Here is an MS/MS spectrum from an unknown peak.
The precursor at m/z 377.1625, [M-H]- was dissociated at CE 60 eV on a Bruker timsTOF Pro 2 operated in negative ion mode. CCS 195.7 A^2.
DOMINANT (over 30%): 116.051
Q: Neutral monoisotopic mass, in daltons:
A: 378.1692
Q: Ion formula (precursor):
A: C21H21N4O3-
Q: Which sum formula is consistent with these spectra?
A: C21H22N4O3
Q: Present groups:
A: ester; amide; methoxy; aniline nitrogen; benzene ring; pyrazole
Q: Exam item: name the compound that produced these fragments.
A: methyl 1-phenyl-5-{[1-(phenylamino)propan-2-yl]carbamoyl}-1H-pyrazole-3-carboxylate
Q: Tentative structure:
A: O=C(OC)c1cc(C(=O)NC(C)CNc2ccccc2)n(-c2ccccc2)n1
